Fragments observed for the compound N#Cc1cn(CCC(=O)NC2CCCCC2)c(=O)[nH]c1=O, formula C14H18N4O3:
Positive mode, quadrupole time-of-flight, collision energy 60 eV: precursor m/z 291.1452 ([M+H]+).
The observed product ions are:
s [30-100%]: 72.0452 [C3H6NO+],80.0138,83.0862 [C6H11+]
m [5-30%]: 81.0707 [C6H9+],107.0242 [C5H3N2O+]
w [0-5%]: 68.0136 [C3H2NO+],95.0236 [C4H3N2O+],121.0396 [C6H5N2O+],149.0362 [C7H5N2O2+],150.0291 [C6H4N3O2+],164.0436 [C7H6N3O2+]
CCS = 178.7
